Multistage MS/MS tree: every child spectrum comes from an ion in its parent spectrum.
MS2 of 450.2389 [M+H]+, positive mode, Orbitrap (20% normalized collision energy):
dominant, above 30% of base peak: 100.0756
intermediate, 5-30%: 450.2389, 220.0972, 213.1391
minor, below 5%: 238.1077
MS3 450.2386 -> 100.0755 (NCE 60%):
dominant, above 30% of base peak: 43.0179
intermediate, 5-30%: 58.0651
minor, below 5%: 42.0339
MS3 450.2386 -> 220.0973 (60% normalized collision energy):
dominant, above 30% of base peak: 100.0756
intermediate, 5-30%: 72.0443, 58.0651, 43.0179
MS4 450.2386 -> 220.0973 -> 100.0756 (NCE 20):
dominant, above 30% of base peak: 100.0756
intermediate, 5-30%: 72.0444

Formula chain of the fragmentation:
C26H32N3O4+ -(C21H22N2O3)-> C5H10NO+
C26H32N3O4+ -(C14H18N2O)-> C12H14NO3+ -(C7H4O2)-> C5H10NO+
Question: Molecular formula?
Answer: C26H31N3O4
Question: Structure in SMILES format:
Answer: c1(C(=O)N2CCC(N3C(=O)CCc4ccccc43)CC2)ccc(OCCCNC(C)=O)cc1
